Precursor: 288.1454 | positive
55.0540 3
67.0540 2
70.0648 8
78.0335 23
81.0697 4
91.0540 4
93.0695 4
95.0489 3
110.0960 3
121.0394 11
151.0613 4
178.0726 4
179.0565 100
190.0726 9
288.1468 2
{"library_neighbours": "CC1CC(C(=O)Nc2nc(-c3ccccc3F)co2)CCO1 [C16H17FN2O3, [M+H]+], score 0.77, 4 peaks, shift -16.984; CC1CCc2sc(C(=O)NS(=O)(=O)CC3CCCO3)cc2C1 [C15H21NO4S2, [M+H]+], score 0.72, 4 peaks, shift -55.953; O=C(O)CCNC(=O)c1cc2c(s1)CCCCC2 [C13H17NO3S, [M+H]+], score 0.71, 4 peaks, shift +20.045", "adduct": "[M+H]+", "formula": "C14H17N5O2", "diagnostic_ions": "70.0648 = pyrrolinium (proline/pyrrolidine immonium)", "smiles": "Cn1nnc2c(C(=O)N3CCC4(CCOC4)C3)ccnc21", "instrument": "Orbitrap ID-X", "collision_energy": "NCE 45"}
